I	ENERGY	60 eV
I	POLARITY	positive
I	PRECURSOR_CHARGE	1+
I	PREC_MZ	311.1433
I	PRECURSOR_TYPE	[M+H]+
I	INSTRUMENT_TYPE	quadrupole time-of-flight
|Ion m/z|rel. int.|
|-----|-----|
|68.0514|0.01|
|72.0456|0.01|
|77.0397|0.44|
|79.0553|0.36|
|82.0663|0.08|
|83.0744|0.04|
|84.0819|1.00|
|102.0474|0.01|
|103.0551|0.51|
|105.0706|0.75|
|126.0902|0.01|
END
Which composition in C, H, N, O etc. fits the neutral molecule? C15H22N2O3S. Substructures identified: amide; sulfonamide; benzene ring; piperidine. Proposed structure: CC(=O)N1CCC(NS(=O)(=O)CCc2ccccc2)CC1.
